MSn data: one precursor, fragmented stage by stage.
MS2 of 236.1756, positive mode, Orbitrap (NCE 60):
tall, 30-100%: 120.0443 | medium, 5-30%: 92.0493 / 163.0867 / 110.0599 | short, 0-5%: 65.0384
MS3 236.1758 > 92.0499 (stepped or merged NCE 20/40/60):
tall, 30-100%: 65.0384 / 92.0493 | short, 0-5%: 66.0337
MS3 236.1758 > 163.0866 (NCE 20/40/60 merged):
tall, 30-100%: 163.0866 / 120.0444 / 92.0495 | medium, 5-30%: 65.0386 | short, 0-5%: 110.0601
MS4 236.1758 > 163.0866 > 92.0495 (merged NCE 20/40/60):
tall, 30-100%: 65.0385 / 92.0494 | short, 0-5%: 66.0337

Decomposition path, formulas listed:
C13H22N3O+ -(C7H16N2O)-> C6H6N+
C13H22N3O+ -(C4H11N)-> C9H11N2O+ -(C3H5NO)-> C6H6N+
adduct: [M+H]+
formula: C13H21N3O
class: Benzenoids > Benzene and substituted derivatives > Benzoic acids and derivatives
smiles: C(CN(CC)CC)NC(=O)c1ccc(N)cc1
name: Procainamide
